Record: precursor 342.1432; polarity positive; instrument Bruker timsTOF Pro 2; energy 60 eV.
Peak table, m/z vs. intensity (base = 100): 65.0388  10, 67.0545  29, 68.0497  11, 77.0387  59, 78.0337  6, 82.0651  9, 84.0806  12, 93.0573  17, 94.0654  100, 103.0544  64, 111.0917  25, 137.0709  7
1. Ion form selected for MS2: [M+H]+
2. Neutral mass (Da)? 341.1351
3. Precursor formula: C16H19F3N3O2+
4. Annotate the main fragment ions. 111.0917 C6H11N2+; 103.0544 C8H7+; 94.0654 C6H8N+; 77.0387 C6H5+; 67.0545 C5H7+
5. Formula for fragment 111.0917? C6H11N2+
6. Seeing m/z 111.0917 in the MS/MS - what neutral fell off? C10H8F3NO2
7. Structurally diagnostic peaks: 84.0806 = tetrahydropyridinium (piperidine type), 77.0387 = phenyl
8. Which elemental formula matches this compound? C16H18F3N3O2
9. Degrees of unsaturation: 8
10. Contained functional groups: nitrile, urea, benzene ring, piperidine, trifluoromethyl
11. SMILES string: N#CC1CCN(C(=O)NCCc2ccc(OC(F)(F)F)cc2)CC1
